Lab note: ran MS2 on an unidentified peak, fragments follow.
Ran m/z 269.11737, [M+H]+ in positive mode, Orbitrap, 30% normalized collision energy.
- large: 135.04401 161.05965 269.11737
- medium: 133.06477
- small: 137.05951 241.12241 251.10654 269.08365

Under [M+H]+, neutral M equals 269.11737 - 1.0073 = 268.1101 Da.
The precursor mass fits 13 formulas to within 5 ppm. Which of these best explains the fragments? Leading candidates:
C17H16O3 +0.6 ppm, 100%
C7H14F2N6O3 +2.0 ppm, 100%
C14H17FO4 -3.7 ppm, 99%
Fragment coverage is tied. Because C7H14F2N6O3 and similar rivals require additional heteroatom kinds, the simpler C17H16O3 is chosen (+0.6 ppm; RDBE 10).
Consistent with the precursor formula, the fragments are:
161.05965 C10H9O2+, loss of C7H8O
135.04401 C8H7O2+, loss of C9H10O; methylenedioxybenzyl or methoxybenzoyl
133.06477 C9H9O+, loss of C8H8O2
Bond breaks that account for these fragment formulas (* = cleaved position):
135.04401 *C(=O)c1ccc(OC)cc1
133.06477 *C=Cc1ccc(OC)cc1
What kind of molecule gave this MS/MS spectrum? Chalcones and dihydrochalcones
Taken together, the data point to 4,4'-Dimethoxychalcone (C17H16O3; COc1ccc(C=CC(=O)c2ccc(OC)cc2)cc1).
